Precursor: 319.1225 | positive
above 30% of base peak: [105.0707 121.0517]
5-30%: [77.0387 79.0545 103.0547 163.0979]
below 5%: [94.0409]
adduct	[M+H]+
formula	C15H18N4O2S
smiles	Cc1ccccc1CS(=O)(=O)Nc1nn(C(C)C)cc1C#N
instrument	Bruker timsTOF Pro 2
collision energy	40 eV
ccs	168.1
